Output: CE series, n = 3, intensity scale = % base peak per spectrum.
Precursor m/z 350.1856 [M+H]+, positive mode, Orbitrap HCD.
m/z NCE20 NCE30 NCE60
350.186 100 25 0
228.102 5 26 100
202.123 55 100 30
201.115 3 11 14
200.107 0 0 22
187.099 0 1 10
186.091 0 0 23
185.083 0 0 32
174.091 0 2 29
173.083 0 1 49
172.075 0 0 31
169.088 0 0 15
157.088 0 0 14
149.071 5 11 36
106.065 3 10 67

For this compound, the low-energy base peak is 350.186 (C21H24N3O2+) and the high-energy base peak is 228.102 (C14H14NO2+).
Peak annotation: 228.102 C14H14NO2+, 202.123 C13H16NO+, 201.115 C13H15NO+, 200.107 C13H14NO+, 187.099 C12H13NO+, 186.091 C12H12NO+, 185.083 C12H11NO+, 174.091 C11H12NO+. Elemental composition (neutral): C21H23N3O2. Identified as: 1-ETHYL-4-(4-METHOXYPHENYL)-N-[1-(PYRIDIN-3-YL)ETHYL]-1H-PYRROLE-2-CARBOXAMIDE. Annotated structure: CCn1cc(-c2ccc(OC)cc2)cc1C(=O)NC(C)c1cccnc1.
